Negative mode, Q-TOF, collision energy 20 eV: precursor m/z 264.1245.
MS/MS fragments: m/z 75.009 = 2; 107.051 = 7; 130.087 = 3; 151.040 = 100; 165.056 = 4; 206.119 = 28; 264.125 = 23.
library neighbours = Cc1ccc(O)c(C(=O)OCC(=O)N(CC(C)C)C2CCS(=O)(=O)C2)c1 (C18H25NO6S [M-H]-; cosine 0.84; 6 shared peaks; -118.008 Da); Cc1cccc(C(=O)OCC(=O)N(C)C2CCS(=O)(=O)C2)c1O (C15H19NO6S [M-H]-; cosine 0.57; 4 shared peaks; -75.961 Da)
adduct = [M-H]-
formula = C14H19NO4
groups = ester; amide; phenol; benzene ring
smiles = Cc1ccc(C(=O)OCC(=O)NC(C)(C)C)c(O)c1
